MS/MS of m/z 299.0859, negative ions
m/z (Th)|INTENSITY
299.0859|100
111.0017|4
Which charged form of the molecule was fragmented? [M-H]-. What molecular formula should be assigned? C16H16N2O2S. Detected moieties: amide, lactam, benzene ring, thiophene. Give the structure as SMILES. CCN1C(=O)Cc2cc(C(=O)NCc3cccs3)ccc21. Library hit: 1-ETHYL-2-OXO-N-[(THIOPHEN-2-YL)METHYL]-2,3-DIHYDRO-1H-INDOLE-5-CARBOXAMIDE. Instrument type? Orbitrap ID-X. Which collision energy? NCE 20%.
